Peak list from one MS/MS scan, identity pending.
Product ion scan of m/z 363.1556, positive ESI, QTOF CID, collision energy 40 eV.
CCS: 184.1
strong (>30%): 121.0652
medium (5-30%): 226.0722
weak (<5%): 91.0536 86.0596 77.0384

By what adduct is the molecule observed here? [M+H]+. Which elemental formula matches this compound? C18H22N2O6. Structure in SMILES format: c1cc(CN2CC(C(=O)N3CCOC(C(=O)O)C3)CC2=O)ccc1OC.
